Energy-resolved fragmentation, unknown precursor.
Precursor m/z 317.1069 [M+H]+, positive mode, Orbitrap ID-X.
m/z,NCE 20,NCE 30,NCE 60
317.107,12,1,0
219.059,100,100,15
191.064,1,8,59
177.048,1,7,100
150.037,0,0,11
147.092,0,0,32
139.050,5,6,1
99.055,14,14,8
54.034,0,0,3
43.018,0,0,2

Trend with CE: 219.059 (C11H11N2OS+) dominant early, 177.048 (C9H9N2S+) dominant late.
{"fragments": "219.059 C11H11N2OS+; 191.064 C10H11N2S+; 177.048 C9H9N2S+; 147.092 C9H11N2+; 99.055 C4H7N2O+", "formula": "C15H16N4O2S", "smiles": "Cc1cc(NC(=O)CSc2nc3cc(C)c(C)cc3[nH]2)no1"}
